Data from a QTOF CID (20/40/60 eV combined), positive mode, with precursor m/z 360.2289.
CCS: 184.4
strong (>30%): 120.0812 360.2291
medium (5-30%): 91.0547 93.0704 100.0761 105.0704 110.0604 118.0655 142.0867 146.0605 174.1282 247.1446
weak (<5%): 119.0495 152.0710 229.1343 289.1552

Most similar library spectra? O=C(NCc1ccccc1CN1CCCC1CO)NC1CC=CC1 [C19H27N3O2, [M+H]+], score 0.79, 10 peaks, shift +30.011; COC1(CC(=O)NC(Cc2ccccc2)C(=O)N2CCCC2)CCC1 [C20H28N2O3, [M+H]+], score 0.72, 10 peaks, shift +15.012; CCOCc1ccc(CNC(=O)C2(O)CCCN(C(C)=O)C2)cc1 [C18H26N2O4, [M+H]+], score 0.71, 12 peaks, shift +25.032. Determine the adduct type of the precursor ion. [M+H]+. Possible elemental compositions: C20H29N3O3 (+2.0 ppm), C15H29F4N3O2 (+5.7 ppm), C20H32ClF2N (+6.9 ppm), C25H29NO (-9.2 ppm); 28 CHNOPSFCl formulas within 10 ppm. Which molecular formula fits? C20H29N3O3. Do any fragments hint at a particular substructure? 91.0547 = benzyl/tropylium. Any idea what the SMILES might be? CC(=O)N1CCCC(O)(C(=O)NCc2ccccc2CN2CCCC2)C1. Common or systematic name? 1-acetyl-3-hydroxy-N-({2-[(pyrrolidin-1-yl)methyl]phenyl}methyl)piperidine-3-carboxamide.
